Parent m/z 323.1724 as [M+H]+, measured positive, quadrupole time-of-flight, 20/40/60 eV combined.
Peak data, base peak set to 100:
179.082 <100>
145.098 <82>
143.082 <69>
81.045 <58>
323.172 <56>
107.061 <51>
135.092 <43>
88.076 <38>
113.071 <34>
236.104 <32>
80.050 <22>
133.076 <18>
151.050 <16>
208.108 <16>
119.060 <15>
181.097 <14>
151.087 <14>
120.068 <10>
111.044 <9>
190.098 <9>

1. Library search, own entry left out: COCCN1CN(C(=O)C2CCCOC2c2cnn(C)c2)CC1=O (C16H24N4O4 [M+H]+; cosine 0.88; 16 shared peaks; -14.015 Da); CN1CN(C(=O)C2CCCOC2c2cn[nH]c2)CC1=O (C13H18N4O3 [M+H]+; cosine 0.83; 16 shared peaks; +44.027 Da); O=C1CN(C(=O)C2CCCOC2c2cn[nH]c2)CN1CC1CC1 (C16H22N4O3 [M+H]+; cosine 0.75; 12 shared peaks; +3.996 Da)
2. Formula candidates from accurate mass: C18H21F3N2 (-1.7 ppm), C15H22N4O4 (+3.2 ppm), C15H23ClN6 (-6.7 ppm), C10H22F4N4O3 (+7.2 ppm), C12H23F5N2O2 (-8.8 ppm); 28 CHNOPSFCl formulas within 10 ppm
3. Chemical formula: C15H22N4O4
4. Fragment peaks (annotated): 179.082 C9H11N2O2+, 145.098 C6H13N2O2+, 143.082 C6H11N2O2+
5. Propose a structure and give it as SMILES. COCCN1CN(C(=O)C2CCCOC2c2cn[nH]c2)CC1=O
